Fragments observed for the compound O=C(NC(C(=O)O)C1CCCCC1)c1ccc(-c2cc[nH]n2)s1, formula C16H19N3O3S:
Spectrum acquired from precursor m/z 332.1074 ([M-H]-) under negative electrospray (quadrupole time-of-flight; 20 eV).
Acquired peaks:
+, up to 5%: 182.0816 [C9H12NO3-],205.0320,254.1298 | ++, 5 to 30%: 245.1123,288.1188 [C15H18N3OS-] | +++, over 30%: 149.0180 [C7H5N2S-],332.1086 [C16H18N3O3S-]
Collision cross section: 187.3
